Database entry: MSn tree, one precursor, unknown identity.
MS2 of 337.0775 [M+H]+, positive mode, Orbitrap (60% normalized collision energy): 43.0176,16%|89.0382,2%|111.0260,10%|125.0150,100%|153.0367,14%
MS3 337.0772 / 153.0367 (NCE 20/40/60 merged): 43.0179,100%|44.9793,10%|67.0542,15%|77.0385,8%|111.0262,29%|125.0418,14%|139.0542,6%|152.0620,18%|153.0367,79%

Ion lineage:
C16H18ClN2O2S+, minus C8H9ClN2O gives C8H9OS+
{"formula": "C16H17ClN2O2S", "smiles": "CC(=O)c1ccc(CCNC(=O)NCc2ccc(Cl)cc2)s1"}
